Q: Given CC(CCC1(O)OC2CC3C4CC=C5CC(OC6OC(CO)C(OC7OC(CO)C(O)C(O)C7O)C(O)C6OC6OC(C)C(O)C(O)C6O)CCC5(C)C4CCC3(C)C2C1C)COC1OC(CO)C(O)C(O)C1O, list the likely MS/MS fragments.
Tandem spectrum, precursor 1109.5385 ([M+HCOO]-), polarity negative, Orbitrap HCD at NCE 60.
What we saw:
113.0240 44 C5H5O3-
101.0239 52 C4H5O3-
97.0292 14 C5H5O2-
95.0135 15 C5H3O2-
89.0239 34 C3H5O3-
87.0083 18 C3H3O3-
85.0290 53 C4H5O2-
83.0134 14 C4H3O2-
73.0291 16 C3H5O2-
71.0134 100 C3H3O2-
59.0134 40 C2H3O2-
